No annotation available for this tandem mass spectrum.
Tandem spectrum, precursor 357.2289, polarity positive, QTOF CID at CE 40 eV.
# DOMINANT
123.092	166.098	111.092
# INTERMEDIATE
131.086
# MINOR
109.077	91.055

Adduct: [M+H]+
Formula: C20H28N4O2
Smiles: Cc1nn(C)c(C)c1CNC(=O)N1CCOC(CCc2ccccc2)C1
